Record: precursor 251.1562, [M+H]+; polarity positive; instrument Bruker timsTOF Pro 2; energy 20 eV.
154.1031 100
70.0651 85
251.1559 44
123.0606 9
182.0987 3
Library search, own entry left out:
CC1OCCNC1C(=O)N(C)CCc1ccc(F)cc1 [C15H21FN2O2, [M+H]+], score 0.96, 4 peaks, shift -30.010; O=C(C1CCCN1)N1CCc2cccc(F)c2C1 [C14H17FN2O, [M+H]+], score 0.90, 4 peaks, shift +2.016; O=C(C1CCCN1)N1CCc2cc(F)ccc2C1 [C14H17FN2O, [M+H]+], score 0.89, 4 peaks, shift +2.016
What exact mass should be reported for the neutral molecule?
250.1481
Write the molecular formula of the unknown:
C14H19FN2O
Precursor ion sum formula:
C14H20FN2O+
Interpreted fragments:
182.0987 C10H13FNO+, 154.1031 C9H13FN+, 123.0606 C8H8F+, 70.0651 C4H8N+
Single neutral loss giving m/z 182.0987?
C4H7N
Compound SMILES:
CN(CCc1ccccc1F)C(=O)C1CCCN1
